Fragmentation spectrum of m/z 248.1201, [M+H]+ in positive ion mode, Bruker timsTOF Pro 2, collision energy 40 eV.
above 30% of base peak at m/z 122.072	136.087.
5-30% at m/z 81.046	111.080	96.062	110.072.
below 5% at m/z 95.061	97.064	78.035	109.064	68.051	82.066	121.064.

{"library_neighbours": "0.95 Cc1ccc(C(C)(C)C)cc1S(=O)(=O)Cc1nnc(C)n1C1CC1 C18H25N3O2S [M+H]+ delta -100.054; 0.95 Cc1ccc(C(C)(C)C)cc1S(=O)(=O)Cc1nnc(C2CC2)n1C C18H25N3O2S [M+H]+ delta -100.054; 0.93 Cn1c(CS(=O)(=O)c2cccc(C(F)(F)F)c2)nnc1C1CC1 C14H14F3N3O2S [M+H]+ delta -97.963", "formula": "C13H14FN3O", "precursor_ion": "C13H15FN3O+", "fragments": "136.087 C7H10N3+, 122.072 C6H8N3+, 110.072 C5H8N3+", "smiles": "Cn1c(COc2cccc(F)c2)nnc1C1CC1"}
